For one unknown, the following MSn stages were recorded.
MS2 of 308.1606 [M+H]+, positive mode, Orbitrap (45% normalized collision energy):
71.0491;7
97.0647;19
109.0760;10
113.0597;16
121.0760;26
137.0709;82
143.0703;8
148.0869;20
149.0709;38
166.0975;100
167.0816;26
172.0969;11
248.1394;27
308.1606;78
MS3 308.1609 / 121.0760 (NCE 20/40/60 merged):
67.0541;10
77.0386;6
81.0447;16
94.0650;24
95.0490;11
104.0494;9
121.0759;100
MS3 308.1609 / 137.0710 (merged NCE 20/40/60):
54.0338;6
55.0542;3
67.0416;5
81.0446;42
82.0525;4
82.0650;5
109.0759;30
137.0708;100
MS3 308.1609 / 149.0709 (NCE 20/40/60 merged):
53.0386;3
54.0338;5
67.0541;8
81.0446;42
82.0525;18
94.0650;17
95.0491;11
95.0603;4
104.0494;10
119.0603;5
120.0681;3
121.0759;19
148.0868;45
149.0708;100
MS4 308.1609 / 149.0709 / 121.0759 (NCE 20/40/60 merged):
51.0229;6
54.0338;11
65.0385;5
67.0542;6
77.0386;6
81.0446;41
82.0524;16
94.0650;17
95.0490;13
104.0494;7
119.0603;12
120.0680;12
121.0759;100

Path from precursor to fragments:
C15H22N3O4+, minus C8H13NO4 gives C7H9N2+
C15H22N3O4+, minus C8H13NO3 gives C7H9N2O+
C15H22N3O4+, minus C7H13NO3 gives C8H9N2O+, minus CO gives C7H9N2+
Best-fit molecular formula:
C15H21N3O4
Which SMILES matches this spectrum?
O=C(O)CC1(NC(=O)C2CCc3cncn3C2)CCCOC1
